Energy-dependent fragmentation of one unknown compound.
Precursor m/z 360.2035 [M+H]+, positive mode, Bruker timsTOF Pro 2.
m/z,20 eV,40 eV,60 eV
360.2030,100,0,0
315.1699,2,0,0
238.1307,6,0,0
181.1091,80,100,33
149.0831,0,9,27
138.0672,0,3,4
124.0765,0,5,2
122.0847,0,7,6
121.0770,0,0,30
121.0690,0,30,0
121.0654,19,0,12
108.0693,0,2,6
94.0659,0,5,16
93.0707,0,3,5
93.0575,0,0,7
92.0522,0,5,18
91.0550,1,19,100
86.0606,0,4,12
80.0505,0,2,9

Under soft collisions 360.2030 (C18H26N5O3+) leads; under hard collisions 91.0550 (C7H7+) leads.
{"fragments": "181.1091 C8H13N4O+; 149.0831 C7H9N4+; 121.0770 C7H9N2+; 121.0654 C8H9O+; 94.0659 C6H8N+; 92.0522 C6H6N+; 91.0550 C7H7+; 86.0606 C4H8NO+", "formula": "C18H25N5O3", "smiles": "COc1ccccc1CN(C)C(=O)CN1CC(OC)C(c2c[nH]nn2)C1"}
